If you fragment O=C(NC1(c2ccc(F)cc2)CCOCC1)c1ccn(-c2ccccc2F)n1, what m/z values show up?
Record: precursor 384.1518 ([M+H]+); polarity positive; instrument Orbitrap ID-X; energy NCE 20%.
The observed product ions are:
small [0-5%]: 109.0447
medium [5-30%]: 179.0869	189.0463
large [30-100%]: 206.0728	207.0567
